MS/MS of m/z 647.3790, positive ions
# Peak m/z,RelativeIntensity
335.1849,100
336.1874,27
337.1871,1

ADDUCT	[2M+Na]+
NEUTRAL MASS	312.1950
FORMULA	C18H24N4O
FRAGMENTS	335.1849 C18H24N4NaO+
INSTRUMENT	Bruker timsTOF Pro 2
COLLISION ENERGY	40 eV
CCS	248.7
